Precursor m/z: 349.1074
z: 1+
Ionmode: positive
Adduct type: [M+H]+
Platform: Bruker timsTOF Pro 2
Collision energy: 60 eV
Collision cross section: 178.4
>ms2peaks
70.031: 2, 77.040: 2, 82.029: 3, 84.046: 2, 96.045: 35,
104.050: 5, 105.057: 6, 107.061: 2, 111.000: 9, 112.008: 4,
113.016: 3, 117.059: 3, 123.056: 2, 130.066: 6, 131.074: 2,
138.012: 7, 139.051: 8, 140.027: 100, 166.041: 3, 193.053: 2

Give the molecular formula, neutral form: C16H17ClN4O3. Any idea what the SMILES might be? Cc1cc(CNC(=O)NC2CCN(c3cccc(Cl)c3)C2=O)no1.
